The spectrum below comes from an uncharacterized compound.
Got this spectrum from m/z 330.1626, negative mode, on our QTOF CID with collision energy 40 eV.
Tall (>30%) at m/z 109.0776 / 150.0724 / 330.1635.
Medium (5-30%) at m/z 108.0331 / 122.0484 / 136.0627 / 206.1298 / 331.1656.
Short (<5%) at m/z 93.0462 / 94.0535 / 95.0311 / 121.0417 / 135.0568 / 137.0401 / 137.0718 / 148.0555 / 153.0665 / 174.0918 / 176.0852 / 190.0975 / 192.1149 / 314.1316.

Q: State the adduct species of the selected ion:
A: [M-H]-
Q: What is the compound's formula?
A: C18H22FN3O2
Q: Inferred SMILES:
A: CC1CN(C(=O)c2cn[nH]c2C(C)C)CC(c2ccc(F)cc2)O1
